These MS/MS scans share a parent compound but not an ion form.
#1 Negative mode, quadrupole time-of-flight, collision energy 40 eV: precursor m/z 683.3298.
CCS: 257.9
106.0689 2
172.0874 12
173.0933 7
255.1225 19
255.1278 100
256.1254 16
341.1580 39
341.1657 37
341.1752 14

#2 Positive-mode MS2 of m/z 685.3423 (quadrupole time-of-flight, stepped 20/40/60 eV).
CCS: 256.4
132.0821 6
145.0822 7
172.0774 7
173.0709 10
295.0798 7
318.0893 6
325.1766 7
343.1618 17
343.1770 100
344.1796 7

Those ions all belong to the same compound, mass 342.1685 from 683.3298 as [2M-H]-; 342.1675 from 685.3423 as [2M+H]+.
FORMULA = C18H22N4O3
FRAGMENTS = from the [2M+H]+ precursor, 343.1770 C18H23N4O3+
SMILES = c1(C(=O)N(CC(C)C(=O)O)C2CC2)nnn(-c2ccc(C)cc2)c1C
